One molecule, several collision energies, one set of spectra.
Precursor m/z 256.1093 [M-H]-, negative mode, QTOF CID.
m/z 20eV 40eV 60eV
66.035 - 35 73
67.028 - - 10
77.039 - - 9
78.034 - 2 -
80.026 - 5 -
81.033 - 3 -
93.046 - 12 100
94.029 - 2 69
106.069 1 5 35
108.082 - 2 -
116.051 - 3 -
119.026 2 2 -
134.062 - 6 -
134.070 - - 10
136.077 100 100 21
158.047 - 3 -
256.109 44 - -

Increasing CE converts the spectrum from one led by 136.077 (C8H10NO-) to one led by 93.046 (C5H5N2-).
FRAGMENTS	136.077 C8H10NO-, 94.029 C5H4NO-, 93.046 C5H5N2-, 67.028 C3H3N2-, 66.035 C4H4N-
FORMULA	C14H15N3O2
SMILES	N(C(=O)N1CCCC1c1ccco1)c1ccncc1
